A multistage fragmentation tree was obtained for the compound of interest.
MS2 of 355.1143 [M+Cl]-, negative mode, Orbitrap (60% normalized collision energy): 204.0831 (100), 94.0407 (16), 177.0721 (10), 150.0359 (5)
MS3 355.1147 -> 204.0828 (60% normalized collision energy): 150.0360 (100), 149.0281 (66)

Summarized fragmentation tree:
C16H18ClF2N4O- -(C4H7ClFN3)-> C12H11FNO-
1. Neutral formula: C16H18F2N4O
2. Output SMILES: CC(NC(=O)C1(c2ccc(F)cc2F)CCCC1)c1ncn[nH]1
